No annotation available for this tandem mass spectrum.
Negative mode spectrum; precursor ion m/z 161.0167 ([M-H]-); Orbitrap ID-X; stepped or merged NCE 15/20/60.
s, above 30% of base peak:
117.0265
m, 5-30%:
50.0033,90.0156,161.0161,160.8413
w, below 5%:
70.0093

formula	C5H4F2N2O2
smiles	O=C(O)c1ccnn1C(F)F
